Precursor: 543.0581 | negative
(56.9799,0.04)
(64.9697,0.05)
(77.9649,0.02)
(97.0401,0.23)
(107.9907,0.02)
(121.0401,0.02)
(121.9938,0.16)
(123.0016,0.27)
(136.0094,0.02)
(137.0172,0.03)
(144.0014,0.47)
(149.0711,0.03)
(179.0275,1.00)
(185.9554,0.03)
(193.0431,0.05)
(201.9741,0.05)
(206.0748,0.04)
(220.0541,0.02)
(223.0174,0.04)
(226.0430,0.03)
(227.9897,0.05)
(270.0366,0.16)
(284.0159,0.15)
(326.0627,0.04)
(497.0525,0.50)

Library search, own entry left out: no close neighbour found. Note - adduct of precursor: [M+HCOO]-. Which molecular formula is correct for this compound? C20H20ClFN4O4S2. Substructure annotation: amide; sulfonamide; benzene ring; piperidine; thiophene; aryl fluoride; aryl chloride. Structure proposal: CCc1nc(-c2csc(S(=O)(=O)N3CCCC(C(=O)Nc4ccc(F)c(Cl)c4)C3)c2)no1. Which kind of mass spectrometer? Orbitrap ID-X. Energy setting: NCE 15/20/60 merged.
